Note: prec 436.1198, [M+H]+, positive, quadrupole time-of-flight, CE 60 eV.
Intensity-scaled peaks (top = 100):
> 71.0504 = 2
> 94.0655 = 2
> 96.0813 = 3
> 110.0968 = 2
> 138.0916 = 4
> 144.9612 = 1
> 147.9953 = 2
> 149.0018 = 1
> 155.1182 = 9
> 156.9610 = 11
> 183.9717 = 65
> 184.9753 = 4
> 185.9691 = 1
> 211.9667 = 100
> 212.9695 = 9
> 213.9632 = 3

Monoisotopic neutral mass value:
435.1116
Formula, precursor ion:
C21H24Cl2N3O3+
Which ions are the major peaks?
211.9667 C9H4Cl2NO+; 183.9717 C8H4Cl2N+; 155.1182 C8H15N2O+
Label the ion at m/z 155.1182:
C8H15N2O+
Neutral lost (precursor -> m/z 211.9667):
C12H20N2O2
Neutral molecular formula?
C21H23Cl2N3O3
Rings/DBs:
11
Anyone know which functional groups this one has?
amide, lactam, benzene ring, piperidine, aryl chloride
Q: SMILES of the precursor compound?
CCCc1onc(-c2c(Cl)cccc2Cl)c1C(=O)N1CCC2(CC1)CNC(=O)C2
